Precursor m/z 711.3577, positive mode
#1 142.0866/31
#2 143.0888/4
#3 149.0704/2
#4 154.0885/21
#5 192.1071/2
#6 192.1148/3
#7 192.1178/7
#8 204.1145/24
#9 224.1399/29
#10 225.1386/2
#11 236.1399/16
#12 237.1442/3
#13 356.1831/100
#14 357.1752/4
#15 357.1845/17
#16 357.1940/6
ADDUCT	[2M+H]+
NEUTRAL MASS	355.1757
FORMULA	C17H21N7O2
FRAGMENTS	356.1831 C17H22N7O2+; 224.1399 C11H18N3O2+; 142.0866 C7H12NO2+
SMILES	COCCN1C(=O)CC(CNc2cnc(C#N)cn2)C1c1cnn(C)c1
INSTRUMENT	Bruker timsTOF Pro 2
COLLISION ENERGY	stepped 20/40/60 eV
CCS	260.3
